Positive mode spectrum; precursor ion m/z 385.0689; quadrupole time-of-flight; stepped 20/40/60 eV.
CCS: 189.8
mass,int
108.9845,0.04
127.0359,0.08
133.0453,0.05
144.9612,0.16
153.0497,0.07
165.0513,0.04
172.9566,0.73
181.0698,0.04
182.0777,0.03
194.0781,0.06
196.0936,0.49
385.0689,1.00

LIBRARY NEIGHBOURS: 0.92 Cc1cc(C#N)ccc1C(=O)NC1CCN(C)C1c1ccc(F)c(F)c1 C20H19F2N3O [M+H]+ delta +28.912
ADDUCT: [M+H]+
FORMULA: C18H16Cl2F2N2O
PRECURSOR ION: C18H17Cl2F2N2O+
RDBE: 10
SMILES: CN1CCC(NC(=O)c2ccc(Cl)cc2Cl)C1c1ccc(F)c(F)c1
